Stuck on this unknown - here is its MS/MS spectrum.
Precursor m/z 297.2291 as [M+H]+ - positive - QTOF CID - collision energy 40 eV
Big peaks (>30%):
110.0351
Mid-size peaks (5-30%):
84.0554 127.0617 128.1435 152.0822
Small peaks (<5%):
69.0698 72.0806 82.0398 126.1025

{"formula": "C15H28N4O2", "groups": "alcohol, urea, pyrazole", "smiles": "CCCC(O)(CCC)CNC(=O)Nc1ccnn1C(C)C"}
